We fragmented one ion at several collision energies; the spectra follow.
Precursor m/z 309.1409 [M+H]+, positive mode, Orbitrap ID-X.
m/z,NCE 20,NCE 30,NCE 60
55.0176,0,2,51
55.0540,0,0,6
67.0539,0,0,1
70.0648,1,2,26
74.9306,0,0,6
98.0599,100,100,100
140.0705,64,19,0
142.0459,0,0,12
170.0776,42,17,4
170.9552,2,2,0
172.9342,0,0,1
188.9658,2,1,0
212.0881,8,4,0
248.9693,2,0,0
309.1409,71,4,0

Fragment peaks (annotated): 170.0776 C9H10F2N+; 142.0459 C7H6F2N+; 140.0705 C7H10NO2+; 98.0599 C5H8NO+; 70.0648 C4H8N+; 55.0176 C3H3O+. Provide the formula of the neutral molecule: C16H18F2N2O2. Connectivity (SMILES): O=C1CCCC(CC(=O)N2CCCc3cc(F)c(F)cc32)N1.
